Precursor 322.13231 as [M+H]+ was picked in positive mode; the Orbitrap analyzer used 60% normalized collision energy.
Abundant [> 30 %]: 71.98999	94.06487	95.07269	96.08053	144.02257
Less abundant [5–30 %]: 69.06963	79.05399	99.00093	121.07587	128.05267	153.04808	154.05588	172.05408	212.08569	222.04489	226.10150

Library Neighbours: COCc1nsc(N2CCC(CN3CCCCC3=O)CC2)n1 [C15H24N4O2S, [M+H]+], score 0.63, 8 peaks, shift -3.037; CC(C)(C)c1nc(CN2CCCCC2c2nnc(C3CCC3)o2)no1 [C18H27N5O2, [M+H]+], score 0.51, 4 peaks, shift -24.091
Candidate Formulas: C11H17F2N5O4 (+0.5 ppm), C13H21ClFN3O3 (-1.6 ppm), C15H20N3O3P (+2.5 ppm), C14H19N5O2S (-2.8 ppm), C12H13F2N9 (-3.6 ppm); 24 CHNOPSFCl formulas within 5 ppm
Formula: C14H19N5O2S
